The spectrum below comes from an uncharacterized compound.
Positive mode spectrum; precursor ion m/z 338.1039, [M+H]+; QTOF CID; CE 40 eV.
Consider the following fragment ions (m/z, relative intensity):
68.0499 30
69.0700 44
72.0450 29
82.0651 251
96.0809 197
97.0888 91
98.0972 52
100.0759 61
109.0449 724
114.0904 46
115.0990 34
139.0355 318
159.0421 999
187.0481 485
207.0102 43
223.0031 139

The [M+H]+ assignment implies a neutral mass of 338.1039 - 1.0073 = 337.0966 Da.
Candidates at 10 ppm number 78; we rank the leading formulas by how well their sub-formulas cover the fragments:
C12H13ClFN9 -0.1 ppm, 100%
C10H17F2N7S2 +3.4 ppm, 100%
C12H12F5N5O +1.3 ppm, 99%
C14H18F3NO3S +2.0 ppm, 99%
Candidates C14H18F3NO3S and C12H13ClFN9 explain the spectrum equally; C14H18F3NO3S is correct (+2.0 ppm, RDBE 5).
Going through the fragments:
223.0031 C8H6F3O2S+, loss of C6H13NO
159.0421 C8H6F3+, loss of C6H13NO3S
139.0355 C8H5F2+, loss of C6H14FNO3S
100.0759 C5H10NO+, loss of C9H9F3O2S
97.0888 C6H11N+, loss of C8H8F3O3S
96.0809 C6H10N+, loss of C8H9F3O3S
82.0651 C5H8N+, loss of C9H11F3O3S
Fragment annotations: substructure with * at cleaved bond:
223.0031 *S(=O)(=O)c1ccc(CC(F)(F)F)cc1
159.0421 *c1ccc(CC(F)(F)F)cc1
100.0759 *C1CN(*)CCC1O
97.0888 *C1CCN(*)CC1C
Matched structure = 3-methyl-1-[4-(2,2,2-trifluoroethyl)benzenesulfonyl]piperidin-4-ol, C14H18F3NO3S, CC1CN(S(=O)(=O)c2ccc(CC(F)(F)F)cc2)CCC1O
Stereochemical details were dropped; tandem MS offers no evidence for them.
